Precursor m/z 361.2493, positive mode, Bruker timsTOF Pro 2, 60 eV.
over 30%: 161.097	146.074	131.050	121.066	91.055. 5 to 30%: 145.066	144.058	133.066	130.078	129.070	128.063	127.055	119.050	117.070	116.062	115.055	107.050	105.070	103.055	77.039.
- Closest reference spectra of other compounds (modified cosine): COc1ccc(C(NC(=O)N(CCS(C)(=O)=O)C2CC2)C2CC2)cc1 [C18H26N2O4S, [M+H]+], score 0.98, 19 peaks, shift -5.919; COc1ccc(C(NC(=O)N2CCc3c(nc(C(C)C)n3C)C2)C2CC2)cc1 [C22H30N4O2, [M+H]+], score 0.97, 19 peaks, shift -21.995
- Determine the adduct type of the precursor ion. [M+H]+
- Formulas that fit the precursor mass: C14H32N8OS (+0.1 ppm), C18H33FN2O4 (-1.1 ppm), C21H32N2O3 (+2.0 ppm), C20H37ClO3 (-3.1 ppm), C18H36N2O3S (-7.3 ppm); 21 CHNOPSFCl formulas within 10 ppm
- Proposed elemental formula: C21H32N2O3
- Can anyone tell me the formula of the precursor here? C21H33N2O3+
- Telltale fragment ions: 91.055 = benzyl/tropylium
- Connectivity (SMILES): COc1ccc(C(NC(=O)NC2CCC(OC(C)C)CC2)C2CC2)cc1
